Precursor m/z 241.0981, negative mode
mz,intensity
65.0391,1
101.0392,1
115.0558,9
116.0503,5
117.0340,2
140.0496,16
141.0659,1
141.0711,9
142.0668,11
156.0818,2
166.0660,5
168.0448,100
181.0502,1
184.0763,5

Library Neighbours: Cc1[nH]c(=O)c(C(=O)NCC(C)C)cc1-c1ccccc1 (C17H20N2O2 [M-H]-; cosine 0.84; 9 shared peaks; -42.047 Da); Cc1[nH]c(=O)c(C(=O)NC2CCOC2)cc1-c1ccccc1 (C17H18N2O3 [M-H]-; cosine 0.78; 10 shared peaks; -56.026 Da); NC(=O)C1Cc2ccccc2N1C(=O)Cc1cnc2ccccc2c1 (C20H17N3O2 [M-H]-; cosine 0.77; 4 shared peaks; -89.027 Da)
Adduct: [M-H]-
Formula: C14H14N2O2
Smiles: CNC(=O)c1cc(-c2ccccc2)c(C)[nH]c1=O
Name: N,6-dimethyl-2-oxo-5-phenyl-1,2-dihydropyridine-3-carboxamide
Instrument: Bruker timsTOF Pro 2
Collision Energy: 60 eV
